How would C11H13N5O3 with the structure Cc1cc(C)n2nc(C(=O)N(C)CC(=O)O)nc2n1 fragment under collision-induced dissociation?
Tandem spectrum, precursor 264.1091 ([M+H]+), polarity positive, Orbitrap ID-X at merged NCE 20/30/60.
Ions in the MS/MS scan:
moz = 42.0339, intensity = 3
moz = 44.0495, intensity = 2
moz = 66.0338, intensity = 14
moz = 67.0290, intensity = 8
moz = 68.0242, intensity = 3
moz = 80.0494, intensity = 4
moz = 107.0603, intensity = 7
moz = 111.0552, intensity = 6
moz = 120.0555, intensity = 10
moz = 125.0708, intensity = 25
moz = 133.0633, intensity = 2
moz = 175.0619, intensity = 3
moz = 193.0720, intensity = 100
moz = 218.1038, intensity = 55
moz = 264.1089, intensity = 62
